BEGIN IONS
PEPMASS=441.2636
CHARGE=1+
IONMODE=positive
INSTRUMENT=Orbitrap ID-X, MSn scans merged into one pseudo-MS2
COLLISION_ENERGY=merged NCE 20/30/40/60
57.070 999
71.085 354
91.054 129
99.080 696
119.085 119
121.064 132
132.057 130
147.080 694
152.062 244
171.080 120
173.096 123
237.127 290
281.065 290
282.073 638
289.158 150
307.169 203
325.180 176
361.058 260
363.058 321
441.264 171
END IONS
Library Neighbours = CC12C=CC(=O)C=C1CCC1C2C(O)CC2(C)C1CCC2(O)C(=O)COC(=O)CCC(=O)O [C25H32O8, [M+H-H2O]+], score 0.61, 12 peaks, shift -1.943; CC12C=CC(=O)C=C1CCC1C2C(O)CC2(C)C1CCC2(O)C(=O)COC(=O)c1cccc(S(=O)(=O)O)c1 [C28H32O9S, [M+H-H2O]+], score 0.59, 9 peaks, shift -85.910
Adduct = [M+H-H2O]+
Formula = C27H38O6
Fragments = 147.080 C10H11O+, 99.080 C6H11O+, 57.070 C4H9+
Diagnostic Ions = 57.070 = butyl cation
Class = Steroids and steroid derivatives / Pregnane steroids
Smiles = CC(C)(C)CC(=O)OCC(=O)C1(O)CCC2C3CCC4=CC(=O)C=CC4(C)C3C(O)CC21C
Name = prednisolone tebutate
